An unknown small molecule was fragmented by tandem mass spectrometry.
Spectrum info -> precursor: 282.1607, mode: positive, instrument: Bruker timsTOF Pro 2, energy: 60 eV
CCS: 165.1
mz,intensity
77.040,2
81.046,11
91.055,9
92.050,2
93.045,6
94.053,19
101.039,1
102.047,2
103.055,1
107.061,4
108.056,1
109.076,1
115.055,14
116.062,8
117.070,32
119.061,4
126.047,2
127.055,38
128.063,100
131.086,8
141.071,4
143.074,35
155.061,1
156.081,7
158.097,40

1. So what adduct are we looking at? [M+H]+
2. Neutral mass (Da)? 281.1528
3. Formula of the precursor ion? C17H20N3O+
4. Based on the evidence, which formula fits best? C17H19N3O
5. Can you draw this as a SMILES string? c1cnc(CN2CCOC3(CCc4ccccc43)C2)nc1
